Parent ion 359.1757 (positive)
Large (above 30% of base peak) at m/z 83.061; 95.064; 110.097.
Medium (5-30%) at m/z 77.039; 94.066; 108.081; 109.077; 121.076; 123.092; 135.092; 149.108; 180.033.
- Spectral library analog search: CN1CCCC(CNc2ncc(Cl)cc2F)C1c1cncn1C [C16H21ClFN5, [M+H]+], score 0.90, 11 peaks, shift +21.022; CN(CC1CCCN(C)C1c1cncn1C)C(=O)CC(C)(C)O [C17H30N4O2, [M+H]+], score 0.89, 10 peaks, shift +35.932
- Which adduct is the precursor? [M+H]+
- What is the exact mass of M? 358.1673
- Candidate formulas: C15H32ClO5P (+2.3 ppm), C15H26N4O4S (+2.6 ppm), C18H23ClN6 (+3.2 ppm), C22H27ClO2 (-4.3 ppm), C17H33Cl2FS (+5.6 ppm); 65 CHNOPSFCl formulas within 10 ppm
- So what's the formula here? C18H23ClN6
- Write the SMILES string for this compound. Cc1c(Cl)cnc(NCC2CCCN(C)C2c2cncn2C)c1C#N
- Instrument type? Bruker timsTOF Pro 2
- Energy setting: 60 eV
- Collision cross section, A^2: 186.3
